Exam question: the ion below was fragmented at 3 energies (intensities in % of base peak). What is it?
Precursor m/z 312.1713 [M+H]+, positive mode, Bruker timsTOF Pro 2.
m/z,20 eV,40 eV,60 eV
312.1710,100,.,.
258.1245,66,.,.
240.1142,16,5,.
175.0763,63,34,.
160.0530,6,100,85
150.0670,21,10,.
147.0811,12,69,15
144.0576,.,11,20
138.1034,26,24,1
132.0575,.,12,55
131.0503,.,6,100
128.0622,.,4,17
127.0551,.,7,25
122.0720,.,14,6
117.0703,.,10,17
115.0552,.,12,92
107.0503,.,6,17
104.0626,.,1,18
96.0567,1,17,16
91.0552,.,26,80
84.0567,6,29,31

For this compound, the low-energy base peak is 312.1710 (C18H22N3O2+) and the high-energy base peak is 131.0503 (C9H7O+).
{"fragments": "258.1245 C14H16N3O2+; 240.1142 C14H14N3O+; 175.0763 C11H11O2+; 160.0530 C8H6N3O+; 150.0670 C7H8N3O+; 147.0811 C10H11O+; 144.0576 C8H6N3+; 138.1034 C7H12N3+", "formula": "C18H21N3O2", "smiles": "COc1ccccc1C1CC1C(=O)Nc1ccnn1C1CCC1"}
